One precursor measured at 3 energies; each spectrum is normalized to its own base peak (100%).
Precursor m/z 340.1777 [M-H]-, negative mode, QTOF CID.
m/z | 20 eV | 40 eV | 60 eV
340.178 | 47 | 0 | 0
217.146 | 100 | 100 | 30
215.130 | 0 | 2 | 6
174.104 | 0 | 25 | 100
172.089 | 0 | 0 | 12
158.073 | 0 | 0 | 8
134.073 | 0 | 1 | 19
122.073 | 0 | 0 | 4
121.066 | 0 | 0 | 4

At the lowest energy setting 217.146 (C12H17N4-) is the base peak; at the highest, 174.104 (C10H12N3-) is.
Formula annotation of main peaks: 217.146 C12H17N4-; 174.104 C10H12N3-; 172.089 C10H10N3-; 134.073 C7H8N3-. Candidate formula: C18H23N5O2. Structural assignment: Cc1cc(CC(=O)N2CC(c3nc(C4CC4)n[nH]3)C(C3CC3)C2)no1.
